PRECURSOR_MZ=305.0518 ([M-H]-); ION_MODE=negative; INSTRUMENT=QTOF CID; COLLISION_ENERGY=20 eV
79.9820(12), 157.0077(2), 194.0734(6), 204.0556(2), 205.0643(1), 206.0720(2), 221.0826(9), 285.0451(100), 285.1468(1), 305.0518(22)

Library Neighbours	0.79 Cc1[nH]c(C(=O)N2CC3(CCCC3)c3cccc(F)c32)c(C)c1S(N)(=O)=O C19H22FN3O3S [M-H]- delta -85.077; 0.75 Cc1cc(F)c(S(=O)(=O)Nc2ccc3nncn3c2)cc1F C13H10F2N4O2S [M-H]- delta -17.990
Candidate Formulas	C13H11FN4O2S (+1.3 ppm), C7H17Cl2FN6S (-1.9 ppm), C8H12ClFN8S (+4.1 ppm); 71 CHNOPSFCl formulas within 10 ppm
Formula	C13H11FN4O2S
Precursor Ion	C13H10FN4O2S-
Fragments	285.0451 C13H9N4O2S-, 79.9820 H2NO2S-
Neutral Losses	FH (hydrogen fluoride) to 285.0451
Smiles	N#Cc1ccc(CNc2ncccc2S(N)(=O)=O)c(F)c1
